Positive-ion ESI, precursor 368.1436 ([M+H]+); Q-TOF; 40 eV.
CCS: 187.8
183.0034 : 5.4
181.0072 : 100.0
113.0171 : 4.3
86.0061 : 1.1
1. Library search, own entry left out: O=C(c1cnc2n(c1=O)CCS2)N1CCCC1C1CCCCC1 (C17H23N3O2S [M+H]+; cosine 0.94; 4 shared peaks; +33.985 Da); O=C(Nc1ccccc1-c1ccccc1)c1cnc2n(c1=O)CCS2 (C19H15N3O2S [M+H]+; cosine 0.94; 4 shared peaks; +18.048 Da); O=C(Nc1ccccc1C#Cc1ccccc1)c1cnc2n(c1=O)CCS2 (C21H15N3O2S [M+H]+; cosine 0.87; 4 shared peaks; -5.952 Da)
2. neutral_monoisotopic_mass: 367.1354
3. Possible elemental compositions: C20H21N3O2S (+2.4 ppm), C10H25ClF2N5O3P (+3.2 ppm), C16H27ClFNO3S (-5.7 ppm), C14H26ClN3O4S (+8.4 ppm), C13H26N3O5PS (+8.8 ppm); 85 CHNOPSFCl formulas within 10 ppm
4. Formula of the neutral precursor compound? C20H21N3O2S
5. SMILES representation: O=C(c1cnc2n(c1=O)CCS2)N1CC(c2ccccc2)C2CCCC21
